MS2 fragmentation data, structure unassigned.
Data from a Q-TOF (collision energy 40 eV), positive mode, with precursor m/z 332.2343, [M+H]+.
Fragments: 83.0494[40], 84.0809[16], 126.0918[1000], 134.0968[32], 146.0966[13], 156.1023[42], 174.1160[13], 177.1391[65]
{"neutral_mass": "331.2260", "formula": "C19H29N3O2", "groups": "amide, tertiary amine, aniline nitrogen, benzene ring, piperazine", "smiles": "CCC1(C(=O)NCCN2CCN(c3cccc(C)c3)CC2)COC1"}
